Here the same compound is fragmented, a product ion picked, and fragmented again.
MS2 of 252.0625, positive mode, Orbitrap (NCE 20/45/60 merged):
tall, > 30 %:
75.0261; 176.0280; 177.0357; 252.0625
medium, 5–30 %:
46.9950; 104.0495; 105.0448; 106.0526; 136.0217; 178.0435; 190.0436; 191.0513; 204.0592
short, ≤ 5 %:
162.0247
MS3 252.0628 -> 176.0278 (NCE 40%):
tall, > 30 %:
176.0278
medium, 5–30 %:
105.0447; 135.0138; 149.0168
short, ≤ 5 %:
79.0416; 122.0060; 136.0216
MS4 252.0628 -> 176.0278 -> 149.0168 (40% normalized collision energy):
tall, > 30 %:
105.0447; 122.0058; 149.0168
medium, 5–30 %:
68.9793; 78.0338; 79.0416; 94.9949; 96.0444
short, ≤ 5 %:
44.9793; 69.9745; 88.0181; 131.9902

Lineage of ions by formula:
C11H14N3S2+ -(C3H8S)-> C8H6N3S+ -(CHN)-> C7H5N2S+
Adduct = [M+H]+
Formula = C11H13N3S2
Smiles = CSCCNc1nc(-c2cccnc2)cs1
